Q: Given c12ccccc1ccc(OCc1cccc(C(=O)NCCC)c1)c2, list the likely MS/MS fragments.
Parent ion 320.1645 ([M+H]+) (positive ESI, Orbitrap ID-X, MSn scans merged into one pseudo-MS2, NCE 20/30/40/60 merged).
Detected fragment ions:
peaks = {65.0385: 561, 91.0541: (904, "C7H7+"), 92.0618: (75, "C7H8+"), 118.0411: (96, "C8H6O+"), 119.0489: (1000, "C8H7O+"), 176.1070: (925, "C11H14NO+"), 177.1147: (109, "C11H15NO+"), 320.1646: (159, "C21H22NO2+")}
